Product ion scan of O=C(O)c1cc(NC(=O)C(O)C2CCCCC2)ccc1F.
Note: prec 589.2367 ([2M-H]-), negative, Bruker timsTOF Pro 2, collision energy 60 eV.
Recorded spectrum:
Ion m/z	RA	Annotation
110.0408	854	C6H5FN-
154.0309	85	C7H5FNO2-
230.1183	80	C14H16NO2-
250.1249	999	C14H17FNO2-
294.1145	121	C15H17FNO4-
CCS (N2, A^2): 235.2
